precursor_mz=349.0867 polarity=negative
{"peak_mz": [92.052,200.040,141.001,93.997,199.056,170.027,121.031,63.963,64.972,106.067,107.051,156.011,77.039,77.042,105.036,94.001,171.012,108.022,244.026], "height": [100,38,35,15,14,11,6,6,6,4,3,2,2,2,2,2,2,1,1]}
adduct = [M-H]-
formula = C16H18N2O5S
name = 4-methoxy-3-{methyl[2-(pyridin-2-yl)ethyl]sulfamoyl}benzoic acid
smiles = COc1ccc(C(=O)O)cc1S(=O)(=O)N(C)CCc1ccccn1
instrument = Bruker timsTOF Pro 2
collision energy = 40 eV
ccs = 178.5
